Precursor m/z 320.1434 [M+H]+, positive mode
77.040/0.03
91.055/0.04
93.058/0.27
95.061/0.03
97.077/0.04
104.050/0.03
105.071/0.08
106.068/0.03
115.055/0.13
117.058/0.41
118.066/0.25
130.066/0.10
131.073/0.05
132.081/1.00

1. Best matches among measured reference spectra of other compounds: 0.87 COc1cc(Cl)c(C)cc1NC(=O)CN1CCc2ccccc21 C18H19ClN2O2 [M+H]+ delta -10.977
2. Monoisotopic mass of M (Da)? 319.1354
3. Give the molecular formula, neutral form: C16H21N3O2S
4. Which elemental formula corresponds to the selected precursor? C16H22N3O2S+
5. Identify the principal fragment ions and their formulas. 132.081 C9H10N+; 117.058 C8H7N+; 93.058 C6H7N+
6. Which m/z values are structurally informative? 77.040 = phenyl
7. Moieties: aniline nitrogen, sulfonamide, benzene ring, imidazole
8. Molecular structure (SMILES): Cc1nc(S(=O)(=O)N(c2ccccc2)C2CCCC2)cn1C
9. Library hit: N-cyclopentyl-1,2-dimethyl-N-phenyl-1H-imidazole-4-sulfonamide
10. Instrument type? Bruker timsTOF Pro 2
11. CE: 60 eV
12. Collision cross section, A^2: 176.1
